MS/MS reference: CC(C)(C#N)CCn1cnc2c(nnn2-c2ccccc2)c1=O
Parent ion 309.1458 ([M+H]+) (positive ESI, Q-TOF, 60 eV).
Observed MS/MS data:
large (> 30 %)	77.039 89.039 103.042 104.050 114.035 116.050 131.061 141.046 143.061 168.057
medium (5–30 %)	129.046 130.053 158.049 159.056 169.040 185.059
